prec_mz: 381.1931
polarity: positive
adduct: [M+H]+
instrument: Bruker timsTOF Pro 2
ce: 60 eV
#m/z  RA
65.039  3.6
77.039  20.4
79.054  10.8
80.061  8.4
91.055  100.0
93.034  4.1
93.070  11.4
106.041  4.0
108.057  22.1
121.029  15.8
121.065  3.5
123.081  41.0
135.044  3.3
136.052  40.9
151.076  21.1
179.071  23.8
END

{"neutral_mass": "380.1848", "precursor_ion": "C21H25N4O3+", "fragments": "179.071 C10H11O3+; 151.076 C9H11O2+; 123.081 C8H11O+; 93.070 C7H9+; 93.034 C6H5O+; 91.055 C7H7+; 77.039 C6H5+; 65.039 C5H5+", "diagnostic_ions": "135.044 = methylenedioxybenzyl or methoxybenzoyl, 77.039 = phenyl", "formula": "C21H24N4O3", "rdbe": "12", "groups": "amide; methoxy; benzene ring; pyridine; piperidine", "smiles": "COc1cc(C(=O)N2CCC(c3nnc4ccccn34)CC2)cc(OC)c1C"}
